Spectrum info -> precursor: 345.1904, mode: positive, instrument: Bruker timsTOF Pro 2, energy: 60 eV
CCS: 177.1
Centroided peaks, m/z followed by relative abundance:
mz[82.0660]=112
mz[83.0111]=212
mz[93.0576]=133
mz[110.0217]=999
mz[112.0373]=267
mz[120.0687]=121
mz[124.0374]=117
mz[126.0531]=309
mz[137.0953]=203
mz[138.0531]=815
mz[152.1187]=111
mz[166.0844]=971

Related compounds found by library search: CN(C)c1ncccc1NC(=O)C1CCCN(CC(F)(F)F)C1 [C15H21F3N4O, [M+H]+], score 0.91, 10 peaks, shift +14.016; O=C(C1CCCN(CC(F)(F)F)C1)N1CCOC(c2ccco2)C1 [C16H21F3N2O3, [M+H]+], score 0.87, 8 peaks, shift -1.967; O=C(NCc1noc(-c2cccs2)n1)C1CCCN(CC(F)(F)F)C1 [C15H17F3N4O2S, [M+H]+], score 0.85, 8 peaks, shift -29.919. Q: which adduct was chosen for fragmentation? [M+H]+. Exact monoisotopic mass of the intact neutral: 344.1824. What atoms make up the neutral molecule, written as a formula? C16H23F3N4O. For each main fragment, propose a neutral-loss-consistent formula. 166.0844 C7H11F3N+; 138.0531 C5H7F3N+; 126.0531 C4H7F3N+; 112.0373 C3H5F3N+; 110.0217 C3H3F3N+. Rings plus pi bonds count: 6. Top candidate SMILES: CN(C)c1ncccc1N(C)C(=O)C1CCCN(CC(F)(F)F)C1.
